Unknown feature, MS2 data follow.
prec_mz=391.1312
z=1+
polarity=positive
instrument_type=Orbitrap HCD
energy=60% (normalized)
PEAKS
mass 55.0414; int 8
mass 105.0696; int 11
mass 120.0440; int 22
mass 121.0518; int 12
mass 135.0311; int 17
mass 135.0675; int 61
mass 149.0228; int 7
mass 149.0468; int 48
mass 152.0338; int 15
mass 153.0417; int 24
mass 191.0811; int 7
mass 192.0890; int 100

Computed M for [M+H]+: 391.1312 - 1.0073 = 390.1239
78 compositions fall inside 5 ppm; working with C19H22N2O5S (-2.6 ppm; RDBE 10).
Peak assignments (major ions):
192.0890 C10H12N2O2+, loss of C9H11O3S
149.0468 C8H7NO2+, loss of C11H16NO3S
135.0675 C8H9NO+, loss of C11H14NO4S
135.0311 C7H5NO2+, loss of C12H18NO3S
120.0440 C7H6NO+, loss of C12H17NO4S
All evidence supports C19H22N2O5S with the connectivity COc1cc(C)c(C)cc1S(=O)(=O)Nc1ccc2c(c1)C(=O)N(C)CCO2.
